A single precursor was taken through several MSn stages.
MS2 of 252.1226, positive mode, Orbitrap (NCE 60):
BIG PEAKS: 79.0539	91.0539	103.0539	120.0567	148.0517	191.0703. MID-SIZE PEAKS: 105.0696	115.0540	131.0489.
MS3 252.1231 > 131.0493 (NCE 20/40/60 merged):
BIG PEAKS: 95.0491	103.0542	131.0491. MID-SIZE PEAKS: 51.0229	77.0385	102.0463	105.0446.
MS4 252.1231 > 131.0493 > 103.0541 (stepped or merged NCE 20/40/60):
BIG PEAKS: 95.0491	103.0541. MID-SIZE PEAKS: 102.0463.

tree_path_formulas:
C13H18NO4+ -(C4H11NO3)-> C9H7O+ -(CO)-> C8H7+
ADDUCT	[M+H]+
FORMULA	C13H17NO4
SMILES	C=CCc1cc(OC)c(O)c(C(=O)NCCO)c1
NAME	Alibendol
